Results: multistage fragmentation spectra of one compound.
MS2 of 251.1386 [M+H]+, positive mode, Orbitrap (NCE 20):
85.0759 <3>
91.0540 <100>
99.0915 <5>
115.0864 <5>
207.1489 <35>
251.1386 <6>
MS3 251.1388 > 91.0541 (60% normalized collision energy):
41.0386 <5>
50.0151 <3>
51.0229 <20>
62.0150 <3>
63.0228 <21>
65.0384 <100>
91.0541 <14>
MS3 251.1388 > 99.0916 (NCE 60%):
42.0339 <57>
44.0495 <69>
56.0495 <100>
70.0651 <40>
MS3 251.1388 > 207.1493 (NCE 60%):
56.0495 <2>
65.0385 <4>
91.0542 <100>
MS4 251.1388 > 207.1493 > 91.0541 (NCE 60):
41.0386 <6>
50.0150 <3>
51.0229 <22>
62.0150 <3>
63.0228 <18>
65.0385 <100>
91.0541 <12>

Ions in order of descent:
C13H19N2O3+ -(C6H12N2O3)-> C7H7+
C13H19N2O3+ -(C8H8O3)-> C5H11N2+
C13H19N2O3+ -(CO2)-> C12H19N2O+ -(C5H12N2O)-> C7H7+
Question: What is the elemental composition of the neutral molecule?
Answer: C13H18N2O3
Question: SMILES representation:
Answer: O=C(OCc1ccccc1)N1CCNCC1CO
